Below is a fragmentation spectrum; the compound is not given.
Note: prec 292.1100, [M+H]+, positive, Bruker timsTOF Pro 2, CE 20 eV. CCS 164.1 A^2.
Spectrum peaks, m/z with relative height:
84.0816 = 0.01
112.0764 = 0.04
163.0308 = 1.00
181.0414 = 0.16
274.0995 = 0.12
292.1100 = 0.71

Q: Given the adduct [M+H]+, what is the neutral mass? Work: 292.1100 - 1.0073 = 291.1027 Da.
Of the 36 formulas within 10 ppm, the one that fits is C14H14FN3O3 (+2.8 ppm, RDBE 9).
Can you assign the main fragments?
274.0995 C14H13FN3O2+, loss of water (H2O)
163.0308 C8H4FN2O+, loss of C6H11NO2
112.0764 C6H10NO+, loss of C8H5FN2O2
These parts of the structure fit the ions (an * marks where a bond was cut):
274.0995 *C(=O)C1CCCN(C(=O)c2cc(F)cc3[nH]cnc23)C1
163.0308 *C(=O)c1cc(F)cc2[nH]cnc12
The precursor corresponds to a C14H14FN3O3 species with structure O=C(O)C1CCCN(C(=O)c2cc(F)cc3[nH]cnc23)C1.
